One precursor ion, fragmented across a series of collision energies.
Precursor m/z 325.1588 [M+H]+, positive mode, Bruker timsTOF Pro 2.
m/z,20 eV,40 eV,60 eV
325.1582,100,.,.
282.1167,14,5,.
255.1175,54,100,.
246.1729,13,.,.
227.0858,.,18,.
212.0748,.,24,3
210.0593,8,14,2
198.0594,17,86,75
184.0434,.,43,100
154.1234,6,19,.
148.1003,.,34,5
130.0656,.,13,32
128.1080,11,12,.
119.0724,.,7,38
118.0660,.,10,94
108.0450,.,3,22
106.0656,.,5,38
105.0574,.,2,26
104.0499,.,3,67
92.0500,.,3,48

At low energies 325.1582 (C16H25N2O3S+) dominates the spectrum; 184.0434 (C8H10NO2S+) does so at high energies.
1. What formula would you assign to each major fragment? 282.1167 C14H20NO3S+; 255.1175 C12H19N2O2S+; 246.1729 C15H22N2O+; 227.0858 C10H15N2O2S+; 212.0748 C10H14NO2S+; 210.0593 C10H12NO2S+; 198.0594 C9H12NO2S+; 184.0434 C8H10NO2S+
2. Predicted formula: C16H24N2O3S
3. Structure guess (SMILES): CC(C)C(=O)N1CCCN(c2ccccc2S(C)(=O)=O)CC1
